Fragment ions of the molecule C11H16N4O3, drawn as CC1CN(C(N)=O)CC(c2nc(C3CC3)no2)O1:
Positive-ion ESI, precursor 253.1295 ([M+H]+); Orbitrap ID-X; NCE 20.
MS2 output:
DOMINANT, > 30 %: 109.040 208.108 236.103 253.130
INTERMEDIATE, 5–30 %: 41.039 58.065 84.044 98.060 100.076 101.071 125.071 126.055 143.082 165.102 178.098 180.077 180.113 210.124
MINOR, ≤ 5 %: 137.107 140.107
